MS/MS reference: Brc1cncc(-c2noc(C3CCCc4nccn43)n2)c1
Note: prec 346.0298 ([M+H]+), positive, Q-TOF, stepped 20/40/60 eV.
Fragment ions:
{"peakList": [[81.0449, 64], [82.0527, 48], [92.0371, 30], [106.0529, 115], [118.0404, 48], [119.0483, 202], [119.0609, 74], [121.0766, 999], [122.0241, 107], [147.0920, 31], [166.0504, 34], [180.0663, 254], [197.9668, 471], [346.0300, 611]]}
